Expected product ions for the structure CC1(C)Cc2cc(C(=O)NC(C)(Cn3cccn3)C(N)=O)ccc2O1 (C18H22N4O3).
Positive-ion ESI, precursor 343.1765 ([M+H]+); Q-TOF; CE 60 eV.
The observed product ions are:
30-100%	175.0758 [C11H11O2+], 133.0290 [C8H5O2+], 91.0550 [C7H7+]
5-30%	132.0537, 119.0861 [C9H11+], 117.0704 [C9H9+], 174.0921 [C11H12NO+], 77.0393 [C6H5+]
